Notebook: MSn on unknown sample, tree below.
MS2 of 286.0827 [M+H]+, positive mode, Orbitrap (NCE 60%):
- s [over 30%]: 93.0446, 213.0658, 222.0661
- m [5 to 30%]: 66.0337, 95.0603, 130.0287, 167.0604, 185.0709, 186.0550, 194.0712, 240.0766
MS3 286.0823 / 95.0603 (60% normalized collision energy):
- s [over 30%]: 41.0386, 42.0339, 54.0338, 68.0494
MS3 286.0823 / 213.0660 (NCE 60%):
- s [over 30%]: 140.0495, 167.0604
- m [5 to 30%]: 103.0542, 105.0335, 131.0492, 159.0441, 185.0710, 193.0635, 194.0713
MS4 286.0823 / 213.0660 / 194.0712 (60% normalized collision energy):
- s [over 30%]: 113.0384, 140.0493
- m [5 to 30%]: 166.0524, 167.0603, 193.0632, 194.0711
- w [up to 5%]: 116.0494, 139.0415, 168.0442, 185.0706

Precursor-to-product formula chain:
C14H12N3O4+, minus C9H5NO4 gives C5H7N2+
- Neutral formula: C14H11N3O4
- Name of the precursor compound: phathalic-anhydride L-histidine
- Output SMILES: O=C(O)C(Cc1cnc[nH]1)N1C(=O)c2ccccc2C1=O
